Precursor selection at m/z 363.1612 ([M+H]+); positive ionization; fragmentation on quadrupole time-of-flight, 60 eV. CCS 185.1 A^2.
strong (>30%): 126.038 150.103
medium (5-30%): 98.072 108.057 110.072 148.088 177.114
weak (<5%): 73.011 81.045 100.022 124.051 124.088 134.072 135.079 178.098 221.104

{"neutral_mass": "362.1525", "precursor_ion": "C16H23N6O2S+", "fragments": "177.114 C9H13N4+; 150.103 C8H12N3+; 148.088 C8H10N3+; 126.038 C6H8NS+; 110.072 C5H8N3+; 108.057 C5H6N3+; 98.072 C4H8N3+", "formula": "C16H22N6O2S", "rdbe": "9", "smiles": "Cc1csc(C(C)NC(=O)NC2CCCN(c3ccn(C)n3)C2=O)n1"}
